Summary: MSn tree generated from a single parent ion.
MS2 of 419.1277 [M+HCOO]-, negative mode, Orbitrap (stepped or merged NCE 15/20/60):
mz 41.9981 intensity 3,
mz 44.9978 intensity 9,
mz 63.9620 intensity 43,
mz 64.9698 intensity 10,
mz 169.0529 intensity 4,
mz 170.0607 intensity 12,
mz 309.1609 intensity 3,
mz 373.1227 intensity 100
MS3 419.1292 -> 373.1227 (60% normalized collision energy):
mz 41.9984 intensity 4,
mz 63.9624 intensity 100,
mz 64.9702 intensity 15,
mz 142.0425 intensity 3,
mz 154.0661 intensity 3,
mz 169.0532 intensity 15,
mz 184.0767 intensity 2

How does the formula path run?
C20H23N2O6S- -(CH2O2)-> C19H21N2O4S-
{"formula": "C19H22N2O4S", "smiles": "COc1ccc(-c2cncc(C(=O)NCC3CCS(=O)(=O)CC3)c2)cc1"}
